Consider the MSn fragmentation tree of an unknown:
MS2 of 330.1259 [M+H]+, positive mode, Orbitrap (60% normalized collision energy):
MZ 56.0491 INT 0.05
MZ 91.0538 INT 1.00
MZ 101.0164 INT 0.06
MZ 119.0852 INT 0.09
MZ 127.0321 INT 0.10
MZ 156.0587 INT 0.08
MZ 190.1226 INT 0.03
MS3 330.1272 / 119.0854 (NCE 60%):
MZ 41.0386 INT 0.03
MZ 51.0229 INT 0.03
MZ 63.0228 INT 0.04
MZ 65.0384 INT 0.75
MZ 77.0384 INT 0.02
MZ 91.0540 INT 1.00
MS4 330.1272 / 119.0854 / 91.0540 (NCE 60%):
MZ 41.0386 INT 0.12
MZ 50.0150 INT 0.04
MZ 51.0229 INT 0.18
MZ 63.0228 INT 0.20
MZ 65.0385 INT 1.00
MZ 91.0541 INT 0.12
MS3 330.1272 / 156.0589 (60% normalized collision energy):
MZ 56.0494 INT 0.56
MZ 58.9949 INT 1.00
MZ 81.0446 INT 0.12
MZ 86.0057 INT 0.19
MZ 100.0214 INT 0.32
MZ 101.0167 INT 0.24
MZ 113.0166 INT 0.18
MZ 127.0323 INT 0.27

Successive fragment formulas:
C17H20N3O2S+, minus C8H9N3O2S gives C9H11+, minus C2H4 gives C7H7+
C17H20N3O2S+, minus C11H10O2 gives C6H10N3S+
Q: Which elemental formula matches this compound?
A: C17H19N3O2S
Q: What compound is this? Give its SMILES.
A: CCC(C(=O)N1CCN(c2nccs2)C(=O)C1)c1ccccc1
